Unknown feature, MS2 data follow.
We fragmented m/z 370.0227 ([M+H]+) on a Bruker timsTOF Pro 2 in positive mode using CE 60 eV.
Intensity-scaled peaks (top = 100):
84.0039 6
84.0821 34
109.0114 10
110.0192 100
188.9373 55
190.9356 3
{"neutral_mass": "369.0147", "precursor_ion": "C14H17BrN3O2S+", "fragments": "188.9373 C6H6BrS+, 110.0192 C6H6S+, 109.0114 C6H5S+, 84.0821 C5H10N+, 84.0039 C4H4S+", "diagnostic_ions": "84.0821 = tetrahydropyridinium (piperidine type)", "formula": "C14H16BrN3O2S", "rdbe": "8", "groups": "amide, piperidine, thiophene, aryl bromide", "smiles": "CC(C(=O)N1CCCCC1c1ncon1)c1ccc(Br)s1", "name": "2-(5-bromothiophen-2-yl)-1-[2-(1,2,4-oxadiazol-3-yl)piperidin-1-yl]propan-1-one"}
